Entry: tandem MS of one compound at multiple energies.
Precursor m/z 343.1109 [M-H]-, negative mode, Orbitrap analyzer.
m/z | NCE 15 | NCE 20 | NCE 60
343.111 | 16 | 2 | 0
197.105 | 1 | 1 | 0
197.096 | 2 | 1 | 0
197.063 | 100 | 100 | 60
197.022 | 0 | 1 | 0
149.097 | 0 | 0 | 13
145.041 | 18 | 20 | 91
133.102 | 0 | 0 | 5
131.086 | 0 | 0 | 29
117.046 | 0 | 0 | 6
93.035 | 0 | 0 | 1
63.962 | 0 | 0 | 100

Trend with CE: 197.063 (C10H13O2S-) dominant early, 63.962 (O2S-) dominant late.
- Formula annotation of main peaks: 197.063 C10H13O2S-, 145.041 C8H5N2O-, 131.086 C10H11-, 63.962 O2S-
- Proposed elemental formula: C18H20N2O3S
- Putative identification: 4-[(4-sec-butylphenyl)sulfonyl]-3,4-dihydro-2(1H)-quinoxalinone
- Give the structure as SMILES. CCC(C)c1ccc(S(=O)(=O)N2CC(=O)Nc3ccccc32)cc1
